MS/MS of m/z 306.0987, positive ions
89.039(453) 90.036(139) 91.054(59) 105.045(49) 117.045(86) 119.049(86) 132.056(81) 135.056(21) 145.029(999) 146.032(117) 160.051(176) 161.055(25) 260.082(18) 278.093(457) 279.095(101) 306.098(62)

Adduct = [M+H]+
Formula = C16H11N5O2
Fragments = 145.029 C9H5O2+; 119.049 C8H7O+; 91.054 C7H7+; 89.039 C7H5+
Groups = amide, benzene ring, furan
Smiles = O=C(Nc1cccc(-c2nn[nH]n2)c1)c1cc2ccccc2o1
Instrument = Bruker timsTOF Pro 2
Collision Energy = stepped 20/40/60 eV
Ccs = 174.6
